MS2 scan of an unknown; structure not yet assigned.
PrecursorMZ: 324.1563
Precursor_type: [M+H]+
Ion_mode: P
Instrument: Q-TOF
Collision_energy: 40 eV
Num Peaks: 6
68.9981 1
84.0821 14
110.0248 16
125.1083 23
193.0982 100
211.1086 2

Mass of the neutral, [M+H]+ basis: 324.1563 - 1.0073 = 323.1490 Da
Of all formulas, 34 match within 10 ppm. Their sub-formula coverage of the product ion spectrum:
C12H22FN3O6 -0.7 ppm, 100%
C15H21N3O5 +2.8 ppm, 100%
C13H18FN7O2 -4.9 ppm, 100%
C9H22N7O4P +6.0 ppm, 100%
Candidate C15H21N3O5 preferred (+2.8 ppm, RDBE 7); candidates such as C12H22FN3O6 achieve the same coverage only with more heteroatom kinds.
Taking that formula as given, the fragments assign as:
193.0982 C10H13N2O2+, loss of C5H9NO3
125.1083 C7H13N2+, loss of C8H9NO5
110.0248 C5H4NO2+, loss of C10H18N2O3
Proposed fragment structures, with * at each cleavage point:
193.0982 *C(=O)c1c(C)nc(C(C)(C)C)[nH]c1=O
Assigned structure Cc1nc(C(C)(C)C)[nH]c(=O)c1C(=O)N1CCOC(C(=O)O)C1; molecular formula C15H21N3O5.
